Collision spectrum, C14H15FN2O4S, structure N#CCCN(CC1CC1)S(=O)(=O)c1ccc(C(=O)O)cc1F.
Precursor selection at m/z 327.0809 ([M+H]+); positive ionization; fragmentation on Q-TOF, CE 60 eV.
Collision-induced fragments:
strong (>30%): 83.0292 139.0196 [C7H4FO2+] 93.0132 [C6H2F+] 123.0474
medium (5-30%): 213.9971 [C8H5FNO3S+] 150.0356 108.0825 91.0538 95.0285 [C6H4F+] 93.0162 94.0658 122.0167 [C7H3FO+] 78.0337 [C5H4N+] 75.0231 [C6H3+]
weak (<5%): 77.0395 93.0569 [C6H7N+]
CCS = 174.0
